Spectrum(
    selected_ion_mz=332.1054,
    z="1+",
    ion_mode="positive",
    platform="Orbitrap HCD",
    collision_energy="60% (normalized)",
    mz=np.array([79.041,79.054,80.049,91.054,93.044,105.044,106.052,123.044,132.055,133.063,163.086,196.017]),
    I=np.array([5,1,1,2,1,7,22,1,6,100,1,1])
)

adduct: [M+H]+
neutral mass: 331.0991
formula: C16H17N3O3S
smiles: CCOc1ccc(S(=O)(=O)Nc2ccn3nccc3c2)cc1C
